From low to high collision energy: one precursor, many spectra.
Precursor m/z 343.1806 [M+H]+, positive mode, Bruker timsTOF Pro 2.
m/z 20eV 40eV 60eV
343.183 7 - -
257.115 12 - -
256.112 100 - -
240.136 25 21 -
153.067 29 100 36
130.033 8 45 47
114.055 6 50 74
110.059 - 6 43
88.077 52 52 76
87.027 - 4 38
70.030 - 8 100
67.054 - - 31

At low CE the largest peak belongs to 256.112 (C11H18N3O2S+); by high CE, 70.030 (C3H4NO+) is largest.
1. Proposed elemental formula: C15H26N4O3S
2. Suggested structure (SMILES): O=C(NC1CCN(C(=O)N2CCSCC2)CC1)N1CCOCC1
